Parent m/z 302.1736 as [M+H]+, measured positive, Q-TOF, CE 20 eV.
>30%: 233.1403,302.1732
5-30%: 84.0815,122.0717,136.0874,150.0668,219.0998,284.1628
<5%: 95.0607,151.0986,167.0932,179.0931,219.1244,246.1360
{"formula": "C14H19N7O", "smiles": "CNc1nc(C)cc(C(=O)N2CCCCC2c2nc[nH]n2)n1"}
